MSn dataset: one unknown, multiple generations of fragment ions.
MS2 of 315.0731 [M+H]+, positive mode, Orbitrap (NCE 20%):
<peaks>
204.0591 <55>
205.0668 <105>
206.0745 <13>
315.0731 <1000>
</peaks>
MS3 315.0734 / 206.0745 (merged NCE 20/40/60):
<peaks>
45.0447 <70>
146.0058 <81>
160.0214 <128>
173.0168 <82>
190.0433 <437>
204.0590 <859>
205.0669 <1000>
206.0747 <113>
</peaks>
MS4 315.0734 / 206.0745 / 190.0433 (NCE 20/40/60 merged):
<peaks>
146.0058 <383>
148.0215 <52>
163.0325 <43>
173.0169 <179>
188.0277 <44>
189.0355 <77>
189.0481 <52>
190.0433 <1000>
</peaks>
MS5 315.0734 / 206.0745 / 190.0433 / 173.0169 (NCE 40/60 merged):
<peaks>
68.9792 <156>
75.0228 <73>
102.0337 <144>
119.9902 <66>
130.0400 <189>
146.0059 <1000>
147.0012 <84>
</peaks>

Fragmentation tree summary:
C15H15N4S2+, minus C5H3NS gives C10H12N3S+, minus CH4 gives C9H8N3S+, minus H3N gives C9H5N2S+
FORMULA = C15H14N4S2
NAME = 2-thiophenecarbaldehyde 5,6,7,8-tetrahydro[1]benzothieno[2,3-d]pyrimidin-4-ylhydrazone
SMILES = C(=NNc1ncnc2sc3c(c12)CCCC3)c1cccs1
